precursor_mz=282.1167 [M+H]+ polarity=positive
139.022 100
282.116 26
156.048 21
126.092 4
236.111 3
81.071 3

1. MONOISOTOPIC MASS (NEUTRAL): 281.1086
2. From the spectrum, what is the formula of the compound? C14H19NO3S
3. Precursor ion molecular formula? C14H20NO3S+
4. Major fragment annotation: 236.111 C13H18NOS+; 156.048 C7H10NOS+; 139.022 C7H7OS+; 126.092 C7H12NO+
5. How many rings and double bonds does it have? 6
6. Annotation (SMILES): CCc1ccsc1C(=O)NC1CCC(C(=O)O)CC1
7. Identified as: 4-(3-ethylthiophene-2-amido)cyclohexane-1-carboxylic acid
8. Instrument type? Bruker timsTOF Pro 2
9. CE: 20 eV
10. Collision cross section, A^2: 165.4
